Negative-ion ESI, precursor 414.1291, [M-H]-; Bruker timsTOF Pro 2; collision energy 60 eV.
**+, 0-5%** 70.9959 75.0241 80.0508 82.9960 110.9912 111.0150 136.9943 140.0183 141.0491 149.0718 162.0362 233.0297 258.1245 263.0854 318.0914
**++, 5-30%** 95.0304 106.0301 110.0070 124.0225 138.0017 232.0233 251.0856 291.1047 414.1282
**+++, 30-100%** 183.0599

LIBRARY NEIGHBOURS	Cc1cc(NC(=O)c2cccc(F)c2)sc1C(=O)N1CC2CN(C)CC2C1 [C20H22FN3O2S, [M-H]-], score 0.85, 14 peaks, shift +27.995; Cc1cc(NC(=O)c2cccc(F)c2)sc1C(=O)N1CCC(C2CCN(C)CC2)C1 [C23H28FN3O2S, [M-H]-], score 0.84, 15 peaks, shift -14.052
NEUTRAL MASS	415.1366
FORMULA	C21H22FN3O3S
FRAGMENTS	251.0856 C12H15N2O2S-; 232.0233 C12H7FNOS-; 183.0599 C8H11N2OS-; 138.0017 C6H4NOS-; 124.0225 C6H6NS-; 110.0070 C5H4NS-; 106.0301 C6H4NO-; 95.0304 C6H4F-
SMILES	Cc1cc(NC(=O)c2cccc(F)c2)sc1C(=O)N1CCC2(CC1)CNC(=O)C2
